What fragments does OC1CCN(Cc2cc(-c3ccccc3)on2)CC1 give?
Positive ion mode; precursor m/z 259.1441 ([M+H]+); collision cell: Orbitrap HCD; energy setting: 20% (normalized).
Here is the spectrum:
Intense (above 30% of base peak): [114.091, 259.145]
Moderate (5-30%): [96.081, 241.134]
Faint (below 5%): [187.086, 239.094]
